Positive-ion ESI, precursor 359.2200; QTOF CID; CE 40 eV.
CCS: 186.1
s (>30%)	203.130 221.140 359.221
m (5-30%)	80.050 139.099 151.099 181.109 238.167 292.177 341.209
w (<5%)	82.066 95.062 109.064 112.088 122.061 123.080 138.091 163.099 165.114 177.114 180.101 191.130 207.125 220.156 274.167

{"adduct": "[M+H]+", "formula": "C18H26N6O2", "smiles": "CN(C)c1cc(N2CC(O)CC2CNC(=O)CCn2cccc2)ncn1"}
